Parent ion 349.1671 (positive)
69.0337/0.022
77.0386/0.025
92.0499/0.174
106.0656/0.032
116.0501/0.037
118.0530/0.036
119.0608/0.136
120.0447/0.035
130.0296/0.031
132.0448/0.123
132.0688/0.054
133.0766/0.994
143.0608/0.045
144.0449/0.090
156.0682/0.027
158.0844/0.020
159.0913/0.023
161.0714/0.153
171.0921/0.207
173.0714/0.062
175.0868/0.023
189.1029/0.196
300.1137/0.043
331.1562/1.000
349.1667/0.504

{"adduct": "[M+H]+", "neutral_mass": "348.1586", "candidate_formulas": "C20H20N4O2 (+3.4 ppm), C17H24ClF3N2 (+5.2 ppm), C13H25FN6S2 (+9.2 ppm); 58 CHNOPSFCl formulas within 10 ppm", "formula": "C20H20N4O2", "fragments": "331.1562 C20H19N4O+, 189.1029 C11H13N2O+, 171.0921 C11H11N2+, 161.0714 C9H9N2O+, 133.0766 C8H9N2+, 132.0448 C8H6NO+, 119.0608 C7H7N2+, 92.0499 C6H6N+", "rdbe": "13", "smiles": "CC1CN(Cc2nc3ccccc3c(=O)n2C)c2ccccc2NC1=O", "name": "3-methyl-5-[(3-methyl-4-oxo-3,4-dihydroquinazolin-2-yl)methyl]-2,3,4,5-tetrahydro-1H-1,5-benzodiazepin-2-one", "instrument": "Bruker timsTOF Pro 2", "collision_energy": "stepped 20/40/60 eV", "ccs": "181.1"}
